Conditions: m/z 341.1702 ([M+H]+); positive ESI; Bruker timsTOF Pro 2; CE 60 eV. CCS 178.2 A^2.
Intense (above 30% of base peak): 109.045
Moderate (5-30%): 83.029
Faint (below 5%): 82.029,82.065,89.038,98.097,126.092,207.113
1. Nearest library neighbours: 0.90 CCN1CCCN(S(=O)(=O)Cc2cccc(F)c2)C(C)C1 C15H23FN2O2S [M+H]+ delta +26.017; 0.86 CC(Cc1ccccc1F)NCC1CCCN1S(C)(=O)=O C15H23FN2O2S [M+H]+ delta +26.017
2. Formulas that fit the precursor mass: C17H25FN2O2S (+2.5 ppm), C16H30ClFO2S (-2.9 ppm), C15H27F2O4P (+4.2 ppm), C19H26ClFO2 (+7.0 ppm), C15H33O2PS2 (-8.9 ppm); 46 CHNOPSFCl formulas within 10 ppm
3. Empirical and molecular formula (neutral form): C17H25FN2O2S
4. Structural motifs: tertiary amine; sulfonamide; benzene ring; piperidine; aryl fluoride
5. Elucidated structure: O=S(=O)(CC1CCC1)NC1CCN(Cc2ccccc2F)CC1
